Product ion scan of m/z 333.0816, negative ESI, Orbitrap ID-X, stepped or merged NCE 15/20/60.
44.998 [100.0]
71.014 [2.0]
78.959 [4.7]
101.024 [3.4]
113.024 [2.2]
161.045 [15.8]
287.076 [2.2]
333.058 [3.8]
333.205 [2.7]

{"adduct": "[M+HCOO]-", "candidate_formulas": "C11H11F3N4O2 (0.0 ppm), C7H17ClN4O6 (-0.9 ppm), C10H22Cl2N2OS (+1.4 ppm), C12H16O8 (-3.9 ppm), C8H21ClN4OS2 (-3.9 ppm); 24 CHNOPSFCl formulas within 5 ppm", "formula": "C12H16O8", "fragments": "161.045 C6H9O5-; 101.024 C4H5O3-; 44.998 CHO2-", "diagnostic_ions": "113.024 = hexuronic-acid or hexose ring fragment", "class": "Organic oxygen compounds > Organooxygen compounds > Carbohydrates and carbohydrate conjugates", "name": "Dianthoside", "smiles": "Cc1occc(=O)c1OC1OC(CO)C(O)C(O)C1O"}
